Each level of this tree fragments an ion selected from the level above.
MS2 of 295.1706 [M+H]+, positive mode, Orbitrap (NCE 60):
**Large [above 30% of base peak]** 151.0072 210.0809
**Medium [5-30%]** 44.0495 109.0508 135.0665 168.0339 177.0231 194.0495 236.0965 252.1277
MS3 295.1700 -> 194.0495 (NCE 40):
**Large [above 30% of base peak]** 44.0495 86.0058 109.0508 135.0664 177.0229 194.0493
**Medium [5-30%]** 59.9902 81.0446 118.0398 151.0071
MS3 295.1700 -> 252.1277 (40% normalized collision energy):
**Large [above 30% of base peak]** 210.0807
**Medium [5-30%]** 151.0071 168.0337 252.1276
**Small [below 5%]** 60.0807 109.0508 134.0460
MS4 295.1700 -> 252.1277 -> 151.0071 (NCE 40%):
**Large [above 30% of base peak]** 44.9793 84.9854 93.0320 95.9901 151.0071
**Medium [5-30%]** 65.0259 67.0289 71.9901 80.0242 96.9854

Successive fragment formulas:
C13H23N6S+ -(C6H15N)-> C7H8N5S+
C13H23N6S+ -(C2H5N)-> C11H18N5S+
formula	C13H22N6S
smiles	CCCNc1nc(SCCC)nc2c1cnn2CCN
